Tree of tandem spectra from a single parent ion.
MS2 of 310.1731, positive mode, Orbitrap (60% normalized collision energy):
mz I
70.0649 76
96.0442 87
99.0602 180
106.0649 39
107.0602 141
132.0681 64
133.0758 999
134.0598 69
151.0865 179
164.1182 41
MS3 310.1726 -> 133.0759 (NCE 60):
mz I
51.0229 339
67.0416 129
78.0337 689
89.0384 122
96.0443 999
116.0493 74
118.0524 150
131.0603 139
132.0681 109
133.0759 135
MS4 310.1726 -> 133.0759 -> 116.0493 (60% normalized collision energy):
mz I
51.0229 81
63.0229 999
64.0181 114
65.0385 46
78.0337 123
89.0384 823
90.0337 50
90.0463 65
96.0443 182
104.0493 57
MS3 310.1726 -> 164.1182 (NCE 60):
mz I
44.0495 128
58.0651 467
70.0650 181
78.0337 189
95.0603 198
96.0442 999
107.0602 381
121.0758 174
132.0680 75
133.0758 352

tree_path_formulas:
C16H22F2N3O+ -(C8H13F2NO)-> C8H9N2+ -(H3N)-> C8H6N+
C16H22F2N3O+ -(C7H8F2O)-> C9H14N3+
Adduct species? [M+H]+
Formula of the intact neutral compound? C16H21F2N3O
Output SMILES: CN(C(=O)C1CCC(F)(F)CC1)C1CN(c2ccccn2)C1
